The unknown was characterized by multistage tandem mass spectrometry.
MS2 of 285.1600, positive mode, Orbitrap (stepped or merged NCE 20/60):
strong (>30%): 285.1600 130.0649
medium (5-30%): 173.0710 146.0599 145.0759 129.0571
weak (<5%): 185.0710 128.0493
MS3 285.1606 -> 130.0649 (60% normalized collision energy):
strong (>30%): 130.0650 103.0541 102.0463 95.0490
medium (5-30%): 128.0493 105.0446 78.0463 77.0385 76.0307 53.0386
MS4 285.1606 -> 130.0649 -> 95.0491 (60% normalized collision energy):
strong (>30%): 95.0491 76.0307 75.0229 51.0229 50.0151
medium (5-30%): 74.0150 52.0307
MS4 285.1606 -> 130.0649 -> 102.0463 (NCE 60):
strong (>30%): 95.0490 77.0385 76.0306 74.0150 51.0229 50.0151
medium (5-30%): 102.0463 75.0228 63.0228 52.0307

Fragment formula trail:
C17H21N2O2+ -(C8H13NO2)-> C9H8N+ -(CH2N)-> C8H6+
Q: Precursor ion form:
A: [M+H]+
Q: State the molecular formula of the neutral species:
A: C17H20N2O2
Q: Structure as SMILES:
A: O=C(NCC1(CO)CCCC1)c1ccnc2ccccc12
